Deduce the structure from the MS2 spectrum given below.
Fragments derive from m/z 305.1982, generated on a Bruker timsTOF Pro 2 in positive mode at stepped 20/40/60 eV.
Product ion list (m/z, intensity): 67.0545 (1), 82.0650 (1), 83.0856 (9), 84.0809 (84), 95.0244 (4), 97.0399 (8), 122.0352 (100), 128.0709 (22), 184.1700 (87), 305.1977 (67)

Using [M+H]+, the arithmetic 305.1982 - 1.0073 gives 304.1909 Da for M.
Even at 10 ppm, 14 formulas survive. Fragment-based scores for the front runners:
C14H29N2O3P -2.2 ppm, 99%
C15H29ClN2O2 -2.7 ppm, 97%
C16H24N4O2 +3.3 ppm, 100%
Top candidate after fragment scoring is C16H24N4O2 at +3.3 ppm with RDBE 7.
Main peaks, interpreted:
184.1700 C11H22NO+, loss of C5H3N3O
128.0709 C6H10NO2+, loss of C10H15N3
122.0352 C5H4N3O+, loss of C11H21NO
97.0399 C4H5N2O+, loss of C12H20N2O
84.0809 C5H10N+, loss of C11H15N3O2; tetrahydropyridinium (piperidine type)
83.0856 C6H11+, loss of C10H14N4O2
Solution: 4-(cyclopentylmethoxy)-N-(pyrimidin-4-yl)piperidine-1-carboxamide (C16H24N4O2), SMILES O=C(Nc1ccncn1)N1CCC(OCC2CCCC2)CC1.
